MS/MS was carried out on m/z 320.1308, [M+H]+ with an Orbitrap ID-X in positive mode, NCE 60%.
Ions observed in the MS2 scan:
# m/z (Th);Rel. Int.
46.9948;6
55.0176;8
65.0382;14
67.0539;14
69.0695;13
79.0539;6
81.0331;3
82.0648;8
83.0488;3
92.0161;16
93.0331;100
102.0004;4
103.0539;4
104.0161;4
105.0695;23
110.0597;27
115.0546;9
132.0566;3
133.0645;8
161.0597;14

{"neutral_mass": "319.1242", "candidate_formulas": "C12H22ClN5OS (+0.5 ppm), C17H21NO3S (-2.2 ppm), C11H20F3NO6 (-2.3 ppm), C10H21N7OS2 (-4.3 ppm), C17H18FNO4 (+4.8 ppm); 20 CHNOPSFCl formulas within 5 ppm", "formula": "C17H21NO3S", "smiles": "O=C(CSC1CCCC1)NCC(c1ccco1)c1ccco1"}
